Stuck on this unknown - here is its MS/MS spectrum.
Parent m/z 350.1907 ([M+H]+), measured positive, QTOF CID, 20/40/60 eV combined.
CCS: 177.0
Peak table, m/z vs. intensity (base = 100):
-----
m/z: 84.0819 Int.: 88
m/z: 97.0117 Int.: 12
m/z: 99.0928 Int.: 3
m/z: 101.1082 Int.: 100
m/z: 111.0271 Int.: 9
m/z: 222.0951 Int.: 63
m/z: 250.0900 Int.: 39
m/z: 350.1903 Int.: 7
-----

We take [M+H]+, so the intact neutral weighs 350.1907 - 1.0073 = 349.1834 Da.
38 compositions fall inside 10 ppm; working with C18H27N3O2S (+2.9 ppm; RDBE 7).
Main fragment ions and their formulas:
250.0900 C13H16NO2S+, loss of C5H12N2
222.0951 C12H16NOS+, loss of C6H12N2O
101.1082 C5H13N2+, loss of C13H15NO2S
97.0117 C5H5S+, loss of C13H23N3O2
84.0819 C5H10N+, loss of C13H18N2O2S
Cleaved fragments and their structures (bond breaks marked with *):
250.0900 *C(=O)C1(NC(=O)CCc2ccsc2)CCCC1
222.0951 *C1(NC(=O)CCc2ccsc2)CCCC1
101.1082 *N1CCN(C)CC1
97.0117 *Cc1ccsc1
Best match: CN1CCN(C(=O)C2(NC(=O)CCc3ccsc3)CCCC2)CC1 [C18H27N3O2S]
